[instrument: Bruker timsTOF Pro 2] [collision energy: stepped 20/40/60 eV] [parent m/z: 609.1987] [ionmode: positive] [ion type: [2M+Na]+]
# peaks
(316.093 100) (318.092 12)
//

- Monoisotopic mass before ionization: 293.1043
- what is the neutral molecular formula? C13H16ClN5O
- Peak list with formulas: 316.093 C13H16ClN5NaO+
